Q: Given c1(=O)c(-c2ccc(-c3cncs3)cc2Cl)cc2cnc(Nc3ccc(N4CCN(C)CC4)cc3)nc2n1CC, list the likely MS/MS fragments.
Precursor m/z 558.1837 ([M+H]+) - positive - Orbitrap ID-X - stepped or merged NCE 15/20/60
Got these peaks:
* 56.0493   0.11 C3H6N+
* 58.0649   0.80 C3H8N+
* 70.0649   0.38 C4H8N+
* 72.0805   0.17 C4H10N+
* 118.0650   0.19 C8H8N+
* 119.0728   0.14 C8H9N+
* 134.0838   0.10 C8H10N2+
* 144.0806   0.12 C10H10N+
* 145.0885   0.15 C10H11N+
* 471.0808   0.11
* 473.0947   0.13 C24H18ClN6OS+
* 558.1830   1.00 C29H29ClN7OS+
